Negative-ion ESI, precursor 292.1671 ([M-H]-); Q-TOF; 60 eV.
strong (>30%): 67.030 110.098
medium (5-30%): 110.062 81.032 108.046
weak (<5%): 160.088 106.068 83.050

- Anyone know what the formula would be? C15H23N3O3
- Molecular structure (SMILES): C(C)C(CC)n1nccc1C(=O)NC1(C(=O)O)CCCC1
